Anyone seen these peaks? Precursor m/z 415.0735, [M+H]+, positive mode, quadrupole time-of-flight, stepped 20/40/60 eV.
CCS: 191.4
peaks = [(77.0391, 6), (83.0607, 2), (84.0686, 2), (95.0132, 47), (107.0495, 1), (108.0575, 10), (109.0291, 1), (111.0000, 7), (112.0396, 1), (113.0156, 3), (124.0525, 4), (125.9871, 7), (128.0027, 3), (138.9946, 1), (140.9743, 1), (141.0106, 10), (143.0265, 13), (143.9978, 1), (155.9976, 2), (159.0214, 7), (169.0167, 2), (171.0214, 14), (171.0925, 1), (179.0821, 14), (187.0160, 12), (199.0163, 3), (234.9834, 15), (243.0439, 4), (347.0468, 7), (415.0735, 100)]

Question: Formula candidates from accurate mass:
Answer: C22H17F2O2PS (+1.8 ppm), C14H22O10S2 (+1.9 ppm), C17H19ClN2O6S (+2.4 ppm), C14H11N10O4P (-9.7 ppm), C10H17F2N8O2PS2 (+9.8 ppm); 290 CHNOPSFCl formulas within 10 ppm
Question: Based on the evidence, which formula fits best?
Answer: C17H19ClN2O6S
Question: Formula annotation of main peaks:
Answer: 347.0468 C13H16ClN2O5S+; 234.9834 C8H8ClO4S+; 179.0821 C9H11N2O2+; 171.0214 C8H8ClO2+; 159.0214 C7H8ClO2+; 143.0265 C7H8ClO+; 141.0106 C7H6ClO+; 95.0132 C5H3O2+
Question: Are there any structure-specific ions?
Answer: 77.0391 = phenyl
Question: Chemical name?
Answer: 1-(4-chloro-2,5-dimethoxybenzenesulfonyl)-4-(furan-2-carbonyl)piperazine
Question: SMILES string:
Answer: COc1cc(S(=O)(=O)N2CCN(C(=O)c3ccco3)CC2)c(OC)cc1Cl
